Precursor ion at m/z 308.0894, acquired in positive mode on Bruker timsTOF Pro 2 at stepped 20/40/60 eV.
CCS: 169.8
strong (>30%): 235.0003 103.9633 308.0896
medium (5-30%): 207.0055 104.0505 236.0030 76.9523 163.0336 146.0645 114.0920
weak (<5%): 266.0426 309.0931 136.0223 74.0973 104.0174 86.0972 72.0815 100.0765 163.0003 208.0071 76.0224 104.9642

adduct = [M+H]+
formula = C14H17N3OS2
smiles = CC(C)N(C)C(=O)CSc1nc(-c2ccccc2)ns1
